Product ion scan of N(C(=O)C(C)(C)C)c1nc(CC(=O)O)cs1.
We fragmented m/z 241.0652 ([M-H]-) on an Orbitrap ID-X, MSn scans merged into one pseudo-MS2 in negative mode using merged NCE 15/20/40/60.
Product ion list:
| m/z | rel. int. | ion |
|---|---|---|
| 40.0065 | 13 |  |
| 57.9755 | 21 |  |
| 68.0014 | 26 |  |
| 117.0378 | 9 |  |
| 125.0718 | 100 |  |
| 170.0643 | 4 |  |
| 197.0749 | 64 | C9H13N2OS- |
